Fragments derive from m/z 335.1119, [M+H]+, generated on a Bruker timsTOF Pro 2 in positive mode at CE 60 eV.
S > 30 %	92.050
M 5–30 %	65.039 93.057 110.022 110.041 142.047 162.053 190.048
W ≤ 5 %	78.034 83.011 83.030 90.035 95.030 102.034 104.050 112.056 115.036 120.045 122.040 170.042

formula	C16H13F3N4O
smiles	c1cccc2ncnc(NCc3cccnc3OCC(F)(F)F)c12
